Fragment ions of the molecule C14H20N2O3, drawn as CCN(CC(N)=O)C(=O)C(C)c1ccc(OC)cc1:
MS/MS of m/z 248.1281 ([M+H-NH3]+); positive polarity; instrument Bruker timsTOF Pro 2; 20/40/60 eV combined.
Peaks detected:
#mass/charge Abundance label
135.0809 100 C9H11O+
105.0704 24 C8H9+
103.0549 14 C8H7+
77.0394 14 C6H5+
79.0550 11 C6H7+
91.0549 10 C7H7+
120.0575 7 C8H8O+
